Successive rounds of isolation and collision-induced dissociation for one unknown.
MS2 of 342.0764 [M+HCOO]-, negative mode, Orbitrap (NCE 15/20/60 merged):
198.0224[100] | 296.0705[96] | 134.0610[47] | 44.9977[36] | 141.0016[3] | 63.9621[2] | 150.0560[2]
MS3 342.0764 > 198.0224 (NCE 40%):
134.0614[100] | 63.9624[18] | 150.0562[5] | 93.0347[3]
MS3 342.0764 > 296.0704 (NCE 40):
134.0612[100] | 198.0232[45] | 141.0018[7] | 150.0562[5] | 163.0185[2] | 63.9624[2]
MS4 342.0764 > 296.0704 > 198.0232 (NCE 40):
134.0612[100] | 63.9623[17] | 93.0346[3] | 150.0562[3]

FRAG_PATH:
C13H16N3O6S- -(C5H8N2O3)-> C8H8NO3S-
C13H16N3O6S- -(CH2O2)-> C12H14N3O4S- -(C4H6N2O)-> C8H8NO3S-
- Formula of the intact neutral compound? C12H15N3O4S
- Identify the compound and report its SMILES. CNC(=O)c1cccc(S(=O)(=O)N2CCNC(=O)C2)c1
